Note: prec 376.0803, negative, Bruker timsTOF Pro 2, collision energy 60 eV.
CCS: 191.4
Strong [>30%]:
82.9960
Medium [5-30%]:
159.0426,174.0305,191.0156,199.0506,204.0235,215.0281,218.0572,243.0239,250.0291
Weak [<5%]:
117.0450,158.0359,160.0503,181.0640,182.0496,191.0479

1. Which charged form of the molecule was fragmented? [M-H]-
2. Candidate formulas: C17H19N3O3S2 (+2.1 ppm), C25H12FNO2 (+6.3 ppm), C11H19ClF3N5O2S (-6.4 ppm), C19H15ClF3N3 (-8.2 ppm), C15H18F2NO6P (+9.5 ppm); 133 CHNOPSFCl formulas within 10 ppm
3. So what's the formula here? C17H19N3O3S2
4. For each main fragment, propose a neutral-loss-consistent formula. 218.0572 C10H8N3O3-, 215.0281 C11H7N2OS-, 82.9960 C4H3S-
5. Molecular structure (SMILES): CCCSc1nc2c(c(=O)[nH]1)C(c1cccs1)C(C(=O)OC)=C(C)N2
